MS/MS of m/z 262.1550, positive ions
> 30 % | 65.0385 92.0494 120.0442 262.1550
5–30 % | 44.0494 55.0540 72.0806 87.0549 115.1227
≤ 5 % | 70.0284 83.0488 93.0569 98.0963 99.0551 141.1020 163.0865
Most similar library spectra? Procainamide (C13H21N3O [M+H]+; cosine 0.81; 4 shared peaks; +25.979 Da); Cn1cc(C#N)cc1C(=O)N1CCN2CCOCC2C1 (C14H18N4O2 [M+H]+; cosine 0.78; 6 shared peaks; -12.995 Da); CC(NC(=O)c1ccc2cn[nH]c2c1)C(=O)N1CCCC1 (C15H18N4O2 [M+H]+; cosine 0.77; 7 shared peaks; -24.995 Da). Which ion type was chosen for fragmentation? [M+H]+. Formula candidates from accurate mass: C14H19N3O2 (0.0 ppm), C7H19N9S (-2.6 ppm), C9H19F4N3O (+5.0 ppm); 5 CHNOPSFCl formulas within 5 ppm. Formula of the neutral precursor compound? C14H19N3O2. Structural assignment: CCCC1C(=O)NCCN1C(=O)Cc1ccncc1. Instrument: Orbitrap ID-X, MSn scans merged into one pseudo-MS2. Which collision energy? stepped or merged NCE 20/30/40/60.
